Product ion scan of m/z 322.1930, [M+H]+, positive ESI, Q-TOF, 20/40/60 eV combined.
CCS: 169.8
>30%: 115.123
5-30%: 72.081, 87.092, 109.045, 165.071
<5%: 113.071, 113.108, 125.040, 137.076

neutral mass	321.1853
precursor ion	C17H25FN3O2+
fragments	165.071 C10H10FO+, 115.123 C6H15N2+, 109.045 C7H6F+, 87.092 C4H11N2+, 72.081 C4H10N+
diagnostic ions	109.045 = fluorobenzyl
formula	C17H24FN3O2
rdbe	7
groups	tertiary amine; urea; benzene ring; aryl fluoride
smiles	CN1CCCN(C(=O)NC2CCCOc3ccc(F)cc32)CC1
